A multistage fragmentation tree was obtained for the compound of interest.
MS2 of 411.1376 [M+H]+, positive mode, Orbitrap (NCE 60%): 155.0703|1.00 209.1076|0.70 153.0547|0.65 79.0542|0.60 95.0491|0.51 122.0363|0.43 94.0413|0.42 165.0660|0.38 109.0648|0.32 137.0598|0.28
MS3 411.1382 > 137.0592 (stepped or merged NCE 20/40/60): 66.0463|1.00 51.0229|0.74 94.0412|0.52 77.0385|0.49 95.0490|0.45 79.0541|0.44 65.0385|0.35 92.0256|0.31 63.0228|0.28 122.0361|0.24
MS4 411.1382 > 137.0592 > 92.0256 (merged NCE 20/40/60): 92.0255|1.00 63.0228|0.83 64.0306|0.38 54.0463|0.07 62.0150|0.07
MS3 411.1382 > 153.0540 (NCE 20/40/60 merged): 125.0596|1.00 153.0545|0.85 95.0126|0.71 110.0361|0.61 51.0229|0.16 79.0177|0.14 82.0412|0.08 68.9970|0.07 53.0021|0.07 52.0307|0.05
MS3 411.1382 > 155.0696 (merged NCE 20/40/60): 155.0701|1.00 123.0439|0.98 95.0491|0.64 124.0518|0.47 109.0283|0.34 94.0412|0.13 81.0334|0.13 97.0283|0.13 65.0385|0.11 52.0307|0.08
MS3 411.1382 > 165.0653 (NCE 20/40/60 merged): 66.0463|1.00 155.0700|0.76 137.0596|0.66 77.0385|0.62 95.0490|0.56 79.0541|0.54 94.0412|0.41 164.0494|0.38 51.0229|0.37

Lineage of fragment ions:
C22H23N2O4S+ -(C14H14N2O2S)-> C8H9O2+ -(C2H5O)-> C6H4O+
Formula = C22H22N2O4S
Smiles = COc1ccc(S(=O)(=O)N2CCN=C2Cc2cccc3ccccc23)cc1OC
